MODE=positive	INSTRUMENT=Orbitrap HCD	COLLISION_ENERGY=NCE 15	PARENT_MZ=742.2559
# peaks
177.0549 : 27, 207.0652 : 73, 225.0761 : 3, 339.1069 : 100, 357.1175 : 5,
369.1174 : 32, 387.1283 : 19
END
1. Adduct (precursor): [M+NH4]+
2. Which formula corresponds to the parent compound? C33H40O18
3. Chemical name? 1-Sinapoyl-2-feruloylgentiobiose
4. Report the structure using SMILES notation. C1(O)C(COC2OC(CO)C(O)C(O)C2O)OC(OC(=O)C=Cc2cc(OC)c(O)c(OC)c2)C(OC(=O)C=Cc2ccc(O)c(OC)c2)C1O
